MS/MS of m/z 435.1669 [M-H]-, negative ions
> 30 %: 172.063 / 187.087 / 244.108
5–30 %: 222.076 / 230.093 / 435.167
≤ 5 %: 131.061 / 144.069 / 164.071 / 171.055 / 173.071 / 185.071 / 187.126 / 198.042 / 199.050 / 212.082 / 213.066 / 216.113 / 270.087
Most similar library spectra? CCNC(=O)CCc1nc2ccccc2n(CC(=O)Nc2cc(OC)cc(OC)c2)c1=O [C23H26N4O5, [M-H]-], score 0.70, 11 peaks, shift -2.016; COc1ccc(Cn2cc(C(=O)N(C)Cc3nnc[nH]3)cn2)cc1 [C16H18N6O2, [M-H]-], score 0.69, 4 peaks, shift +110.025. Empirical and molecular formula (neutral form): C23H24N4O5. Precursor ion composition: C23H23N4O5-. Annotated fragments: 244.108 C13H14N3O2-, 187.087 C11H11N2O-, 172.063 C10H8N2O-. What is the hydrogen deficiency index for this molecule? 14. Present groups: ester, amide, benzene ring. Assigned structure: CCOC(=O)c1cccc(NC(=O)Cn2c(=O)c(CCC(=O)NC)nc3ccccc32)c1. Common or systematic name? ETHYL 3-(2-{3-[2-(METHYLCARBAMOYL)ETHYL]-2-OXO-1,2-DIHYDROQUINOXALIN-1-YL}ACETAMIDO)BENZOATE. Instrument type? Orbitrap ID-X. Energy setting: NCE 20/30/60 merged.
